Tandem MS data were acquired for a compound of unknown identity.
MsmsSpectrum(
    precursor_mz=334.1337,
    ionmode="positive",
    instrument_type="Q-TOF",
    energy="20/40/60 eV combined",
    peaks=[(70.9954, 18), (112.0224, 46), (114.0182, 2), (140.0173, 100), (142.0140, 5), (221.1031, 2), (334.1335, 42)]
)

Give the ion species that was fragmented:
[M+H]+
Neutral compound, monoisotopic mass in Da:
333.1259
What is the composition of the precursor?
C15H20N5O2S+
Identify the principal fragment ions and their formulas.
140.0173 C6H6NOS+; 112.0224 C5H6NS+
Give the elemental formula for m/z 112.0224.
C5H6NS+
Going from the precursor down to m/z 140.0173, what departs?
C9H14N4O
Molecular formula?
C15H19N5O2S
From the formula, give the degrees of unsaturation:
9
Which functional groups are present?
amide; methoxy; aniline nitrogen; piperazine; thiazole; pyrimidine
Connectivity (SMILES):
COc1ccnc(N2CCN(C(=O)c3sc(C)nc3C)CC2)n1
